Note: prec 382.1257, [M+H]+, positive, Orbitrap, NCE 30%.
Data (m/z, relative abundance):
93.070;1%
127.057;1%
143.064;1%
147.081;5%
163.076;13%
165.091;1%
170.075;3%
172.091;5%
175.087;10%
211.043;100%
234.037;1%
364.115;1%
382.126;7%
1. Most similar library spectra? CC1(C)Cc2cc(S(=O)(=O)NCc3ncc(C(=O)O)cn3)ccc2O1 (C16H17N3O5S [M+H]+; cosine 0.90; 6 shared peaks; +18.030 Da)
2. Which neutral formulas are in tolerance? C12H26F2NO6PS (-0.6 ppm), C17H23N3O3S2 (+0.9 ppm), C14H22ClF2N5OS (-4.6 ppm); 65 CHNOPSFCl formulas within 5 ppm
3. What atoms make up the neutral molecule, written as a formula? C17H23N3O3S2
4. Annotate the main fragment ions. 211.043 C10H11O3S+; 172.091 C7H14N3S+; 147.081 C10H11O+
5. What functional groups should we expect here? sulfonamide, benzene ring
6. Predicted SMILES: CC1(C)Cc2cc(S(=O)(=O)NCc3nnc(C(C)(C)C)s3)ccc2O1
